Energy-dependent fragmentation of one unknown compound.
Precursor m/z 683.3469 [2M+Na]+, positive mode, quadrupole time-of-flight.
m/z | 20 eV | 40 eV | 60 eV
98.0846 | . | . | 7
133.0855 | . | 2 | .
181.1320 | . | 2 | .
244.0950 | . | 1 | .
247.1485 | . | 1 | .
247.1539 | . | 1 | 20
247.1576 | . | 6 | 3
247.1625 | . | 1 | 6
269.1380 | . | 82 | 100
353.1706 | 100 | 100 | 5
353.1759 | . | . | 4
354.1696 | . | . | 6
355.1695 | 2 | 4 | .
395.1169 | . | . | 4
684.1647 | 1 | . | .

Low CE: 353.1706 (C16H22N6NaO2+) most intense. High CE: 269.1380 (C13H18N4NaO+) most intense.
{"fragments": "353.1706 C16H22N6NaO2+; 269.1380 C13H18N4NaO+", "formula": "C16H22N6O2", "smiles": "C1CN(C(=O)c2nc(C)c(C)nc2C)CC(c2nc(C)no2)N1C"}
